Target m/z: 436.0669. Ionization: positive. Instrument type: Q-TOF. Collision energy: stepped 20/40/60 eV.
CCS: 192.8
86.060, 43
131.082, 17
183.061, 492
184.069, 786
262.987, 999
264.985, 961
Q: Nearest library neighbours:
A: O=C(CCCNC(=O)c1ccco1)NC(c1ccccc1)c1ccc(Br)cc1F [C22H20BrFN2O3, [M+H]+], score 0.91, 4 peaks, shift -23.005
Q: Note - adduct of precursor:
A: [M+H]+
Q: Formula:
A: C19H19BrFN3O3
Q: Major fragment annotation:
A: 262.987 C13H9BrF+; 184.069 C13H9F+; 183.061 C13H8F+; 86.060 C4H8NO+
Q: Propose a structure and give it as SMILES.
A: NC(=O)C1CN(C(=O)NC(c2ccccc2)c2ccc(Br)cc2F)CCO1
